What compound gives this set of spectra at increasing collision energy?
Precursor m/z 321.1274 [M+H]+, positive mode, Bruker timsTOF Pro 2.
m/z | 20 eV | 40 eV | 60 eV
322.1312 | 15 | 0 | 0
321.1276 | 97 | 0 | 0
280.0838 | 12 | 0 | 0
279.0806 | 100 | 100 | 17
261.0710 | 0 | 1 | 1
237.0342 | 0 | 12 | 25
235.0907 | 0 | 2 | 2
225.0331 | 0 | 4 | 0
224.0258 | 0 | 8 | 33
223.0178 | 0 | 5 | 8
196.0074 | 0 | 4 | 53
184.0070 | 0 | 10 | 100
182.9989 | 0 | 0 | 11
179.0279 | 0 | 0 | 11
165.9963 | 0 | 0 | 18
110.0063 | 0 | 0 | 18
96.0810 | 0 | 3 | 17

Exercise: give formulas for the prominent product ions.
279.0806 C13H15N2O3S+; 237.0342 C10H9N2O3S+; 224.0258 C9H8N2O3S+; 179.0279 C8H7N2OS+
Elemental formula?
C16H20N2O3S
Record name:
propan-2-yl 4-methyl-2-oxo-6-thia-1,8-diazatricyclo[7.5.0.0,3,7]tetradeca-3(7),4,8-triene-5-carboxylate
Output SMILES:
Cc1c(C(=O)OC(C)C)sc2nc3n(c(=O)c12)CCCCC3
